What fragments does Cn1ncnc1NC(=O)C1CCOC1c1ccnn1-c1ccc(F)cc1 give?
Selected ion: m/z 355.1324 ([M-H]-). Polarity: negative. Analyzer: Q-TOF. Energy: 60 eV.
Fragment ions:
97.0519   100 C3H5N4- | 134.0416   67 | 82.0280   28 | 185.0514   15 C11H6FN2- | 165.0455   9 C11H5N2-
148.0561   6 | 174.0719   5 | 158.0407   4 C10H5FN- | 110.0397   4 | 201.0829   2 C12H10FN2-
165.0494   2 | 114.0350   2
CCS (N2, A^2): 179.4
